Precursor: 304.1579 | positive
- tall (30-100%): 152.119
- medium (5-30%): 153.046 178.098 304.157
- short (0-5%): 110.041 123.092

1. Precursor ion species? [M+H]+
2. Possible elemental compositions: C14H23ClFN3O (-2.5 ppm), C15H18FN5O (+3.6 ppm), C9H20F3N5O3 (-4.0 ppm), C11H24ClF2N3O2 (-6.2 ppm); 21 CHNOPSFCl formulas within 10 ppm
3. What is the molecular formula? C15H18FN5O
4. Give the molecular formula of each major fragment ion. 178.098 C9H12N3O+, 153.046 C7H6FN2O+
5. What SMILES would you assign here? Cn1ccnc1C1CCN(C(=O)NCc2ncccc2F)C1
6. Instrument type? Bruker timsTOF Pro 2
7. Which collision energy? 20 eV
8. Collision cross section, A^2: 168.6
